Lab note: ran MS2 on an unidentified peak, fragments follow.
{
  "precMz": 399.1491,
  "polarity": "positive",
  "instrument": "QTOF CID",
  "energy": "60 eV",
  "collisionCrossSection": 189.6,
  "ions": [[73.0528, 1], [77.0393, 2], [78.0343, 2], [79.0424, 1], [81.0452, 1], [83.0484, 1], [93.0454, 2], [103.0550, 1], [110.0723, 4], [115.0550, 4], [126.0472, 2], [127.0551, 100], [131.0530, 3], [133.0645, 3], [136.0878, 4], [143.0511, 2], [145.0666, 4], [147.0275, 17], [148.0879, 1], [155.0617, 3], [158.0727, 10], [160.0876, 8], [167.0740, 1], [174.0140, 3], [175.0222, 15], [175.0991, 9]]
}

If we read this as [M+H]+, the neutral should be 399.1491 - 1.0073 = 398.1418 Da.
10 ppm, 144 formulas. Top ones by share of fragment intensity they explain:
C20H19F5N2O +0.2 ppm, 100%
C13H22N10OS2 -0.3 ppm, 100%
C18H16F2N8O +0.8 ppm, 100%
C14H21F3N4O6 +1.3 ppm, 100%
C20H22N4O3S +1.4 ppm, 100%
Candidates C20H22N4O3S and C20H19F5N2O share identical fragment coverage; final call C20H22N4O3S (+1.4 ppm, RDBE 12).
Identify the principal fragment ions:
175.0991 C9H11N4+, loss of C11H12O3S
175.0222 C10H7OS+, loss of C10H16N4O2
160.0876 C9H10N3+, loss of C11H13NO3S
158.0727 C9H8N3+, loss of C11H15NO3S
147.0275 C9H7S+, loss of C11H16N4O3
136.0878 C7H10N3+, loss of C13H13NO3S
127.0551 C10H7+, loss of C10H16N4O3S
110.0723 C5H8N3+, loss of C15H15NO3S
Give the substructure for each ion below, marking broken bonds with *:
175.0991 *C1CC(c2nc(C3CC3)n[nH]2)N(*)C1
136.0878 *CC(*)c1nc(C2CC2)n[nH]1
127.0551 *c1cccc2ccccc12
110.0723 *c1nc(C2CC2)n[nH]1
Name: 3-cyclopropyl-5-[(2S,4R)-4-methoxy-1-(naphthalene-1-sulfonyl)pyrrolidin-2-yl]-1H-1,2,4-triazole; Formula: C20H22N4O3S; SMILES: c1ccc(S(=O)(=O)N2CC(OC)CC2c2nc(C3CC3)n[nH]2)c2ccccc12
A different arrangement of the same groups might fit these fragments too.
